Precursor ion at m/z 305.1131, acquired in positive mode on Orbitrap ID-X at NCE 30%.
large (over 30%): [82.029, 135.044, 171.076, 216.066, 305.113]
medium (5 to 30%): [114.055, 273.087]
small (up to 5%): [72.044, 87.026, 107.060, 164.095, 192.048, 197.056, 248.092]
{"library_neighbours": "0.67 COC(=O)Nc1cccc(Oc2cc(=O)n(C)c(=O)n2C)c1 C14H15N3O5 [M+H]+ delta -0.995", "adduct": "[M+H]+", "formula": "C15H16N2O5", "neutral_losses": "CH4O (methanol) to 273.087", "smiles": "c1cc(C)cc(C(=O)OC)c1Oc1cc(=O)n(C)c(=O)n1C"}
